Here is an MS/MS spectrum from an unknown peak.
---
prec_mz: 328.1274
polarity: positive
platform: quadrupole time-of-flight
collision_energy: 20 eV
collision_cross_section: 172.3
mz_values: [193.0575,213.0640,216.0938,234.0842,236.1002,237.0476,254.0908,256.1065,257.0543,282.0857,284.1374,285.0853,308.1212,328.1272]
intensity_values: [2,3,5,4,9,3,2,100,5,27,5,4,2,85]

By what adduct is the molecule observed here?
[M+H]+
Ion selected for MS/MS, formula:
C15H17F3N3O2+
Annotate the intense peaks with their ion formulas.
284.1374 C14H17F3N3+; 282.0857 C13H11F3N3O+; 256.1065 C12H13F3N3+
State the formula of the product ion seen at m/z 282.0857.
C13H11F3N3O+
MolecularFormula:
C15H16F3N3O2
In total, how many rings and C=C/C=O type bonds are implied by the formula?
8
Structure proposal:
CCOC(=O)N1CCN(c2ccc(C(F)(F)F)c(C#N)c2)CC1
